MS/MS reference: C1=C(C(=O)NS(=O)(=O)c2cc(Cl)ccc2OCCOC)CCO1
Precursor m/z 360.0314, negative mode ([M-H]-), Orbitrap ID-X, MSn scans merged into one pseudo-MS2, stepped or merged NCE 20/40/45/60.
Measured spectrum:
360.031 (100, C14H15ClNO6S-), 205.968 (52, C6H5ClNO3S-), 141.983 (52), 187.958 (28, C6H3ClNO2S-), 126.996 (26, C6H4ClO-), 69.034 (10, C4H5O-), 264.010 (8, C9H11ClNO4S-), 41.998 (6, CNO-), 201.033 (6), 68.998 (5, C3HO2-), 142.990 (5), 77.965 (4, NO2S-), 190.957 (3, C6H4ClO3S-), 140.999 (2)
